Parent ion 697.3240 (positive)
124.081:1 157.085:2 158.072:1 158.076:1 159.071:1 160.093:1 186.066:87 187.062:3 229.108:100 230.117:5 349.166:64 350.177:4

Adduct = [2M+H]+
Formula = C20H20N4O2
Smiles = c1ccccc1C1COCCN1C(=O)c1ccc(-c2nnc(C)[nH]2)cc1
Instrument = Bruker timsTOF Pro 2
Collision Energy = 60 eV
Ccs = 269.9
